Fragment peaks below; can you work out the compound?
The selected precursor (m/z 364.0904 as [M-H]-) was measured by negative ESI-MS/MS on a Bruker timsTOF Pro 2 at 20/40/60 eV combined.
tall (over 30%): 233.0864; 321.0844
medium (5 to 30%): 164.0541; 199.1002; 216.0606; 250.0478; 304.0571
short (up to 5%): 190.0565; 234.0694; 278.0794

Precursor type [M-H]-; M(neutral) = 364.0904 + 1.0073 = 365.0977 Da.
Formula: C15H19N5O2S2, -0.9 ppm, RDBE 9 (one of 119 candidates at 10 ppm).
Proposed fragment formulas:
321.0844 C14H17N4OS2-, loss of isocyanic acid (CHNO)
304.0571 C14H14N3OS2-, loss of CH4N2O
250.0478 C11H12N3S2-, loss of C4H6N2O2
216.0606 C11H10N3S-, loss of C4H8N2O2S
Structural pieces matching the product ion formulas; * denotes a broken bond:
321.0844 *NC(=O)C(C)Sc1nc(N)c2c3c(sc2n1)CCCCC3
304.0571 *C(=O)C(C)Sc1nc(N)c2c3c(sc2n1)CCCCC3
250.0478 *Sc1nc(N)c2c3c(sc2n1)CCCCC3
216.0606 *c1nc(N)c2c3c(sc2n1)CCCCC3
The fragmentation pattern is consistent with CC(Sc1nc(N)c2c3c(sc2n1)CCCCC3)C(=O)NC(N)=O, formula C15H19N5O2S2.
